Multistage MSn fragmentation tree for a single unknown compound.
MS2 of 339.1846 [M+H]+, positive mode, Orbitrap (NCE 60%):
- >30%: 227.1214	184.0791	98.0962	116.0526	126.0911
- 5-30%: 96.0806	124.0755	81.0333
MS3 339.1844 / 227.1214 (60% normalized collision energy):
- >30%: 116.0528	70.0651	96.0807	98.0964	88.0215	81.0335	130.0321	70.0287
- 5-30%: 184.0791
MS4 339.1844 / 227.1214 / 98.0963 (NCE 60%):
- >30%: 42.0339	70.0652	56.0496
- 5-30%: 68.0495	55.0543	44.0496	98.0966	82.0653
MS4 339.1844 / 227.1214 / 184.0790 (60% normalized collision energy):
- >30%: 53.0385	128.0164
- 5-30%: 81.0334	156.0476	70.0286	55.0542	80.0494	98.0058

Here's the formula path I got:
C16H27N4O2S+, minus C5H8N2O gives C11H19N2OS+, minus C5H7NOS gives C6H12N+
C16H27N4O2S+, minus C5H8N2O gives C11H19N2OS+, minus C2H5N gives C9H14NOS+
Q: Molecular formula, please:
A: C16H26N4O2S
Q: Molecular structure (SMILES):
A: CC(C)c1noc(CN2CCCC(C(=O)N3CCSCC3)C2)n1
Q: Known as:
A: 4-(1-{[3-(propan-2-yl)-1,2,4-oxadiazol-5-yl]methyl}piperidine-3-carbonyl)thiomorpholine
